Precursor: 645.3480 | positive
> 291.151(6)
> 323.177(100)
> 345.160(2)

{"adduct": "[2M+H]+", "formula": "C17H23FN2O3", "instrument": "Bruker timsTOF Pro 2", "collision_energy": "20 eV", "ccs": "258.3"}
